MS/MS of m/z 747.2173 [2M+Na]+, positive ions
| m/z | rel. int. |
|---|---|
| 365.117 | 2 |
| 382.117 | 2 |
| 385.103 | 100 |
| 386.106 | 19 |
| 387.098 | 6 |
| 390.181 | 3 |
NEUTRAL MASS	362.1146
FORMULA	C17H19ClN4O3
FRAGMENTS	385.103 C17H19ClN4NaO3+
INSTRUMENT	Bruker timsTOF Pro 2
COLLISION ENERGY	20 eV
CCS	258.9
